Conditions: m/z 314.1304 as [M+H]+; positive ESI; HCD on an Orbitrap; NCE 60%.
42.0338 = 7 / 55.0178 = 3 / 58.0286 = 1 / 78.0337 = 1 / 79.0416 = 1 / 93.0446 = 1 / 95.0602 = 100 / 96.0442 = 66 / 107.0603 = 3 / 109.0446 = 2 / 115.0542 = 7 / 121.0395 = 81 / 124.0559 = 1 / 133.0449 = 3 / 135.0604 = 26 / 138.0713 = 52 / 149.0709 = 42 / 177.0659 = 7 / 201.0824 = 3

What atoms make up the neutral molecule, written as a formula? C17H16FN3O2. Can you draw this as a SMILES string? CN1C(=O)CC(C(=O)Nc2ccncc2)C1c1ccc(F)cc1.
